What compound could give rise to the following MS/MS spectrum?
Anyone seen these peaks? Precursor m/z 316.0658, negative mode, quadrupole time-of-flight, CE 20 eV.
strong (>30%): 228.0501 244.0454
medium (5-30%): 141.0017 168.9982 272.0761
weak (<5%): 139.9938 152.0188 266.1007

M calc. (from [M-H]-): 316.0658 + 1.0073 = 317.0731 Da
57 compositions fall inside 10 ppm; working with C13H16FNO5S (-0.8 ppm; RDBE 6).
Annotated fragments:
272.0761 C12H15FNO3S-, loss of carbon dioxide (CO2)
244.0454 C10H11FNO3S-, loss of C3H4O2
228.0501 C10H11FNO2S-, loss of C3H4O3
141.0017 C6H5O2S-, loss of C7H10FNO3
139.9938 C6H4O2S-, loss of C7H11FNO3
Suggested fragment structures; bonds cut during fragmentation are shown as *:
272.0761 *c1cc(S(=O)(=O)N2CCC(F)C2)ccc1OCC
244.0454 *Oc1ccc(S(=O)(=O)N2CCC(F)C2)cc1*
228.0501 *c1ccc(S(=O)(=O)N2CCC(F)C2)cc1*
In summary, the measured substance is CCOc1ccc(S(=O)(=O)N2CCC(F)C2)cc1C(=O)O, of composition C13H16FNO5S.
